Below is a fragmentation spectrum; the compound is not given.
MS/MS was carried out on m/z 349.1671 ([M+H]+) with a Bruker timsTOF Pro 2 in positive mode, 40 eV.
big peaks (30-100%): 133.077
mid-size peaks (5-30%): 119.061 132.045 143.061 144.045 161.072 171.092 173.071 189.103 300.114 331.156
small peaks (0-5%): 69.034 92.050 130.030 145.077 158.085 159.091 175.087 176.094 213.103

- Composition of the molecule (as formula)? C20H20N4O2
- Identified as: 3-methyl-5-[(3-methyl-4-oxo-3,4-dihydroquinazolin-2-yl)methyl]-2,3,4,5-tetrahydro-1H-1,5-benzodiazepin-2-one
- Structure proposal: CC1CN(Cc2nc3ccccc3c(=O)n2C)c2ccccc2NC1=O
